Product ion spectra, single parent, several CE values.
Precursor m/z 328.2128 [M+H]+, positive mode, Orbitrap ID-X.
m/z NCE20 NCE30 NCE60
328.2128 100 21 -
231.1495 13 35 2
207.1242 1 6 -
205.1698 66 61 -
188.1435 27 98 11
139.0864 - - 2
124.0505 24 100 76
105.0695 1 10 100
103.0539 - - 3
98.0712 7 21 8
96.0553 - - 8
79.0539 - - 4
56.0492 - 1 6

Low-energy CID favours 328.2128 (C18H26N5O+), whereas high-energy CID favours 105.0695 (C8H9+).
{"fragments": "231.1495 C14H19N2O+, 205.1698 C13H21N2+, 188.1435 C13H18N+, 124.0505 C5H6N3O+, 105.0695 C8H9+, 98.0712 C4H8N3+", "formula": "C18H25N5O", "smiles": "Cn1ccc(NC(=O)NC2CCN(CCc3ccccc3)CC2)n1"}
